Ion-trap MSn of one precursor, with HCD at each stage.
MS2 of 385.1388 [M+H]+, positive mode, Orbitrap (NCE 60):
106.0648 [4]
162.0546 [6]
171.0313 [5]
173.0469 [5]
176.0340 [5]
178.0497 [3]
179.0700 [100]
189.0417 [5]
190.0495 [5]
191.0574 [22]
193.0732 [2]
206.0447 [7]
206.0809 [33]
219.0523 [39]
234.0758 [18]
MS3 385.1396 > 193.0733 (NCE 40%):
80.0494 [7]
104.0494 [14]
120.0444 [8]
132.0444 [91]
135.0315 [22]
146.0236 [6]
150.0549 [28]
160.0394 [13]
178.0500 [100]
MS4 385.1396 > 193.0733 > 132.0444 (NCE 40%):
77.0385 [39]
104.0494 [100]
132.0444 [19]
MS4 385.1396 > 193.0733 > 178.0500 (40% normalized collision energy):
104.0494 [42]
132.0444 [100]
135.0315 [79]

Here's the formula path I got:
C20H21N2O6+ -(C10H10NO3)-> C10H11NO3+ -(C2H5O2)-> C8H6NO+
C20H21N2O6+ -(C10H10NO3)-> C10H11NO3+ -(CH3)-> C9H8NO3+
FORMULA	C20H20N2O6
SMILES	COc1cc2cc(C(=O)NC(C(=O)O)c3ccccc3)[nH]c2c(OC)c1OC
